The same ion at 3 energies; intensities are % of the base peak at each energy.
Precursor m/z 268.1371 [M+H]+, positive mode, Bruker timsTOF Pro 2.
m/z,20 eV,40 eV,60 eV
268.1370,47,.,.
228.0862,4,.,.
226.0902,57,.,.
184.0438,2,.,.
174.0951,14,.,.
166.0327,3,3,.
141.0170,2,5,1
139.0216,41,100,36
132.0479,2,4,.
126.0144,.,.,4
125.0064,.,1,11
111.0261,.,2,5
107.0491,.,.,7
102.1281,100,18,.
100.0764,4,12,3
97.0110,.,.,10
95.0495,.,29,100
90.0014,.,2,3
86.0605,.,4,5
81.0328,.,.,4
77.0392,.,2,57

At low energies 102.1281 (C6H16N+) dominates the spectrum; 95.0495 (C6H7O+) does so at high energies.
- Which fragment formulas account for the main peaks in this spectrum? 226.0902 C11H16NO2S+, 174.0951 C8H16NOS+, 139.0216 C7H7OS+, 125.0064 C6H5OS+, 102.1281 C6H16N+, 100.0764 C5H10NO+, 95.0495 C6H7O+, 77.0392 C6H5+
- Neutral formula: C14H21NO2S
- Predicted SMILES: CC(C)N(C(=O)CSc1ccc(O)cc1)C(C)C
